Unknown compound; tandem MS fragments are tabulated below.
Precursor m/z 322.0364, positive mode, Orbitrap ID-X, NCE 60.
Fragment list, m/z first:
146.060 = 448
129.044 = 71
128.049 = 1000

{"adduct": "[M+H]+", "precursor_ion": "C13H7F3N5S+", "formula": "C13H6F3N5S", "groups": "benzene ring; pyridine; trifluoromethyl", "smiles": "FC(F)(F)c1nnc2sc(-c3ccc4ccccc4n3)nn12"}
